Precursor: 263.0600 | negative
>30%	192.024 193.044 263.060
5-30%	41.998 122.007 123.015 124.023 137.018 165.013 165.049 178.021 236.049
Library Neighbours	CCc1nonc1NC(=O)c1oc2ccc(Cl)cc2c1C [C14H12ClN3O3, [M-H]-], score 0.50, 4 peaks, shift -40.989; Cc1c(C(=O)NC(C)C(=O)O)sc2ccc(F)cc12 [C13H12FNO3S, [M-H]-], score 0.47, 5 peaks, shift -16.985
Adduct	[M-H]-
Formula	C11H12N4O2S
Smiles	C(CC(N)=O)NC(=O)c1ccc2nc(N)sc2c1
Instrument	Orbitrap ID-X, MSn scans merged into one pseudo-MS2
Collision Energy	NCE 20/40/45/60 merged
